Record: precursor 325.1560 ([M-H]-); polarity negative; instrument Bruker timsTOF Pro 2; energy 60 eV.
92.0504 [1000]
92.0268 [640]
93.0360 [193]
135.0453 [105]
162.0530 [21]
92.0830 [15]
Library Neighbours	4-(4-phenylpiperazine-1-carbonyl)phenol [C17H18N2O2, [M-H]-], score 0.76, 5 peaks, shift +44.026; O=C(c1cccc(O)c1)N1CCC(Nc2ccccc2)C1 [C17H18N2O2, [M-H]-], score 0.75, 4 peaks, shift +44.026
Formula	C19H22N2O3
Smiles	N(C(=O)c1ccc(OCC(N)=O)cc1)C(C)CCc1ccccc1
